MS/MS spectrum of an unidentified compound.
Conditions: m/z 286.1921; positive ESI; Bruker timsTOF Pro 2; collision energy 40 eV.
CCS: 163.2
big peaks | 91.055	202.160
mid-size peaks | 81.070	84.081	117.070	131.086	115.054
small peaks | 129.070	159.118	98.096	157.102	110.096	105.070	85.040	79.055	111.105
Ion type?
[M+H]+
Which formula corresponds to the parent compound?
C17H23N3O
Deduced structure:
Cc1nnc(CN(C)C2CCCC2Cc2ccccc2)o1
